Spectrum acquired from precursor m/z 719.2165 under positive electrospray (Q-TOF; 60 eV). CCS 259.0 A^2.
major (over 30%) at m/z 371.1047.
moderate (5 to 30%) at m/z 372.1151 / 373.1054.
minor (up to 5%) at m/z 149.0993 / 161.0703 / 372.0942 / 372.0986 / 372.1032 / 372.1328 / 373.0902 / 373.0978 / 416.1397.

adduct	[2M+Na]+
formula	C17H20N2O4S
smiles	COCC(C)(NC(=O)c1ccc(S(N)(=O)=O)cc1)c1ccccc1
name	N-(1-methoxy-2-phenylpropan-2-yl)-4-sulfamoylbenzamide
